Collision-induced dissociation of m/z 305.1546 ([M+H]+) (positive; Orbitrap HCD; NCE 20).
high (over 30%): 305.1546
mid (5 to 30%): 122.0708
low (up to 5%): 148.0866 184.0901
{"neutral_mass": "304.1470", "formula": "C14H20N6S", "fragments": "122.0708 C6H8N3+", "groups": "piperazine; pyrimidine", "name": "2-[4-(5-tert-butyl-1,3,4-thiadiazol-2-yl)piperazin-1-yl]pyrimidine", "smiles": "n1cccnc1N1CCN(c2nnc(C(C)(C)C)s2)CC1"}
